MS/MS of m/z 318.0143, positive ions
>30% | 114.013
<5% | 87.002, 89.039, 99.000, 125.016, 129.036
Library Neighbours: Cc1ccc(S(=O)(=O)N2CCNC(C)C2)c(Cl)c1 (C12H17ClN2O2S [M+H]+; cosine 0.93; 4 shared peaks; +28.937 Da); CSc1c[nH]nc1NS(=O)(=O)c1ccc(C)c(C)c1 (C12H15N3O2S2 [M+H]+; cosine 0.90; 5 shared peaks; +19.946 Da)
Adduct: [M+H]+
Neutral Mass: 317.0059
Formula: C11H12ClN3O2S2
Precursor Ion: C11H13ClN3O2S2+
Rdbe: 7
Name: 2-chloro-5-methyl-N-[4-(methylsulfanyl)-1H-pyrazol-3-yl]benzene-1-sulfonamide
Smiles: CSc1c[nH]nc1NS(=O)(=O)c1cc(C)ccc1Cl
Instrument: Bruker timsTOF Pro 2
Collision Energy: 60 eV
Ccs: 167.5
